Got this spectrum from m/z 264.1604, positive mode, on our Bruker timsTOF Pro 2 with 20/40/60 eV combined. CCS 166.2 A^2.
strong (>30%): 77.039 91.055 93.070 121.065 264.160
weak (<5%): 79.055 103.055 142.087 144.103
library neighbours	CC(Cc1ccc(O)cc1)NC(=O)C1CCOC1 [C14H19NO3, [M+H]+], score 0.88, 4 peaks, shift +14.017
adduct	[M+H]+
neutral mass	263.1521
formula	C15H21NO3
precursor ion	C15H22NO3+
fragments	121.065 C8H9O+; 91.055 C7H7+; 77.039 C6H5+
diagnostic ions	91.055 = benzyl/tropylium, 77.039 = phenyl
rdbe	6
smiles	CC1CC(C(=O)O)CN(Cc2ccc(CO)cc2)C1
